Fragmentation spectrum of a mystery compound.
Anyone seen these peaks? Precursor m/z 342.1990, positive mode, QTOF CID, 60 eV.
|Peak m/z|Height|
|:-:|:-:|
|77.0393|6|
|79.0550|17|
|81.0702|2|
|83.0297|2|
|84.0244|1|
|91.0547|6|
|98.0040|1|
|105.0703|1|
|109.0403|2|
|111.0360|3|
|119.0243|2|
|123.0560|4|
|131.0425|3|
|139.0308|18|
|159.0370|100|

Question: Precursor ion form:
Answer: [M+H]+
Question: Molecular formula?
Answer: C17H25F2N3O2
Question: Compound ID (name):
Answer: 5-(difluoromethyl)-N-{3-ethoxyspiro[3.4]octan-1-yl}-N,1-dimethyl-1H-pyrazole-4-carboxamide
Question: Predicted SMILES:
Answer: CCOC1CC(N(C)C(=O)c2cnn(C)c2C(F)F)C12CCCC2
